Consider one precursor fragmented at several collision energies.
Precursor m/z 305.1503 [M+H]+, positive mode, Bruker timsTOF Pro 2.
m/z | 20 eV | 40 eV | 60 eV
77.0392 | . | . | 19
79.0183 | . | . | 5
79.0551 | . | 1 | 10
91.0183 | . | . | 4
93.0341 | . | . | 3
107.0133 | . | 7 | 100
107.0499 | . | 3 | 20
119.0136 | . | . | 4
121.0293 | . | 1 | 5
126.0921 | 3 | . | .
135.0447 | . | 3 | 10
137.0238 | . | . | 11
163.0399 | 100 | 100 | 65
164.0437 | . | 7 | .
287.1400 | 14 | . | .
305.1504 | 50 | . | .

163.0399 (C9H7O3+) dominates at low energy and 107.0133 (C6H3O2+) at high energy.
{"formula": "C16H20N2O4", "name": "N-[(1-methyl-2-oxopiperidin-4-yl)methyl]-2,3-dihydro-1,4-benzodioxine-5-carboxamide", "smiles": "CN1CCC(CNC(=O)c2cccc3c2OCCO3)CC1=O"}
